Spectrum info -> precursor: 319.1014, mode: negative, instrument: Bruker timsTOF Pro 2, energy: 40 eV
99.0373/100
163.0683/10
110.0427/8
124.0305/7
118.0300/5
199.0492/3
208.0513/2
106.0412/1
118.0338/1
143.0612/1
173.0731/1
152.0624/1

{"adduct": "[M-H]-", "candidate_formulas": "C15H14F2N4O2 (+0.6 ppm), C8H21ClN4O7 (-3.7 ppm), C12H20F4O3S (+5.5 ppm), C18H21FS2 (+5.6 ppm), C15H23ClFO2P (-6.7 ppm); 62 CHNOPSFCl formulas within 10 ppm", "formula": "C15H14F2N4O2", "rdbe": "10", "smiles": "Cc1[nH]nc(C(=O)NC2CCN(c3ccccc3F)C2=O)c1F"}
